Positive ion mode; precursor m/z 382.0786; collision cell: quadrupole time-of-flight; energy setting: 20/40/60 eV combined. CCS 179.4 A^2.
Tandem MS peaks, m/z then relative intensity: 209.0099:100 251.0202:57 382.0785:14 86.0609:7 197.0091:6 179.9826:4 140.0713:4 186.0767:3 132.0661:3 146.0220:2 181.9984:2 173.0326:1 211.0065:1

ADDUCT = [M+H]+
NEUTRAL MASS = 381.0703
PRECURSOR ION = C14H16ClF3N3O4+
FRAGMENTS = 251.0202 C9H7ClF3N2O+, 209.0099 C7H5ClF3N2+, 197.0091 C6H5ClF3N2+, 179.9826 C6H2ClF3N+, 86.0609 C4H8NO+
FORMULA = C14H15ClF3N3O4
RDBE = 7
GROUPS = carboxylic acid; amide; pyridine; morpholine; trifluoromethyl; aryl chloride
SMILES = O=C(O)C1CN(C(=O)CCNc2ncc(C(F)(F)F)cc2Cl)CCO1
